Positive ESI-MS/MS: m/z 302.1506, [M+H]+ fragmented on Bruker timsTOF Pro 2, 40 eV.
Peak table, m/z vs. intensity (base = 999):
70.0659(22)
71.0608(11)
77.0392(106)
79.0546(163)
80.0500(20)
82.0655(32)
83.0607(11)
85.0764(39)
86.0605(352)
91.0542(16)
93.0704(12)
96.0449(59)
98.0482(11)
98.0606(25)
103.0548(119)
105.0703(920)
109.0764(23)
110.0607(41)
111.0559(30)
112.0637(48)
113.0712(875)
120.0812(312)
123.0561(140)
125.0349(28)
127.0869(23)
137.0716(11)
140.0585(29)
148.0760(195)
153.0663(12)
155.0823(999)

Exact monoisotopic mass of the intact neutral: 301.1426
Report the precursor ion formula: C16H20N3O3+
Interpreted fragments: 155.0823 C7H11N2O2+, 148.0760 C9H10NO+, 120.0812 C8H10N+, 113.0712 C5H9N2O+, 105.0703 C8H9+
How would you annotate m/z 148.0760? C9H10NO+
Lost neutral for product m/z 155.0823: C9H9NO
Notable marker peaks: 77.0392 = phenyl
Chemical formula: C16H19N3O3
Calc. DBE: 9
Which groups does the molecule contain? amide, benzene ring
Report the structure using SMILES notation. Cc1ccc(C)c(NC(=O)C(=O)N(C)c2c(C)noc2C)c1
Name: N-(3,5-dimethyl-1,2-oxazol-4-yl)-N'-(2,5-dimethylphenyl)-N-methylethanediamide
